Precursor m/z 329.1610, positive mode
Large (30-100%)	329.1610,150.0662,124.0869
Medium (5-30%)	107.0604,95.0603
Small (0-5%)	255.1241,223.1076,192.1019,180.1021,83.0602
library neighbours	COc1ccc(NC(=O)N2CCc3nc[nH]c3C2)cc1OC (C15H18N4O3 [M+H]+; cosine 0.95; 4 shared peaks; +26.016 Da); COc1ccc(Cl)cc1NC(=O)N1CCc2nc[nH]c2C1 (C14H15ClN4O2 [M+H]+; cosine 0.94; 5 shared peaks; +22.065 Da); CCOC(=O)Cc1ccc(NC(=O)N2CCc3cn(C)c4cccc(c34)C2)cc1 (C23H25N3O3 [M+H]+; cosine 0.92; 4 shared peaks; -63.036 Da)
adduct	[M+H]+
neutral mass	328.1535
candidate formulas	C17H20N4O3 (+0.6 ppm), C11H26Cl2N6O (-2.4 ppm), C14H24ClF3N2O (+2.4 ppm), C12H29ClN4S2 (+4.6 ppm); 22 CHNOPSFCl formulas within 5 ppm
formula	C17H20N4O3
name	ETHYL 2-[4-({1H,4H,5H,6H,7H-IMIDAZO[4,5-C]PYRIDINE-5-CARBONYL}AMINO)PHENYL]ACETATE
smiles	CCOC(=O)Cc1ccc(NC(=O)N2CCc3nc[nH]c3C2)cc1
instrument	Orbitrap ID-X
collision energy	NCE 20
